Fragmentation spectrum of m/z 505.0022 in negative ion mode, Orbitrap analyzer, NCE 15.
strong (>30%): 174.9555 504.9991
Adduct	[M+Cl]-
Neutral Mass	470.0333
Formula	C19H23BrN2O3S2
Name	1-[(5-BROMOTHIOPHEN-2-YL)SULFONYL]-4-METHYL-N-[(2-METHYLPHENYL)METHYL]PIPERIDINE-4-CARBOXAMIDE
Smiles	Cc1ccccc1CNC(=O)C1(C)CCN(S(=O)(=O)c2ccc(Br)s2)CC1
